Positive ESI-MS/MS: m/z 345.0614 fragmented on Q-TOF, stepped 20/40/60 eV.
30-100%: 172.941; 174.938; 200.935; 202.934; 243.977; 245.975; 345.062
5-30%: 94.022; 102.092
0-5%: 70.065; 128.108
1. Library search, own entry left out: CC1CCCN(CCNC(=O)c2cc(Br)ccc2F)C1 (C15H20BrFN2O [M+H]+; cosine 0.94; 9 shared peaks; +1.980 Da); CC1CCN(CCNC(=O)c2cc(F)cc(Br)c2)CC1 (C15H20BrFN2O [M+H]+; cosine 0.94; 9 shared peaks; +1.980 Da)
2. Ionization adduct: [M+H]+
3. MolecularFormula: C14H18BrFN2O2
4. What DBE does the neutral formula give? 6
5. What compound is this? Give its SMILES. c1ccc(F)c(Br)c1C(=O)NCCN1CCOCC1C
